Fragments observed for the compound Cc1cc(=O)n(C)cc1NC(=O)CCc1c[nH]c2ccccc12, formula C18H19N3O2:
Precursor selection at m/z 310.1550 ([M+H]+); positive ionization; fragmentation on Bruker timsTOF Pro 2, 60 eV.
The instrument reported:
77.0387[12],94.0655[14],95.0608[18],96.0684[18],103.0545[15],123.0555[8],124.0633[36],130.0654[100],138.0789[14],139.0870[39],165.0662[31],179.0822[11]
CCS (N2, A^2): 170.1
